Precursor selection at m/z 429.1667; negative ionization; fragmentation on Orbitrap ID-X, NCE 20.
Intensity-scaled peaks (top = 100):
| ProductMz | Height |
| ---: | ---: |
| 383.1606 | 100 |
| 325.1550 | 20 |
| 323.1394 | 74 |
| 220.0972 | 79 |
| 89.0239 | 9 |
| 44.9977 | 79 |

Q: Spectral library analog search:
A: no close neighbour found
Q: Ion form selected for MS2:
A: [M+HCOO]-
Q: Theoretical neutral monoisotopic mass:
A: 384.1685
Q: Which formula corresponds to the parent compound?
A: C21H24N2O5
Q: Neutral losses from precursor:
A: CH2O2 (formic acid from the adduct) to 383.1606
Q: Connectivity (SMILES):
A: COc1ccc(NC(=O)COc2ccc(C(=O)N3CCCC3)cc2OC)cc1
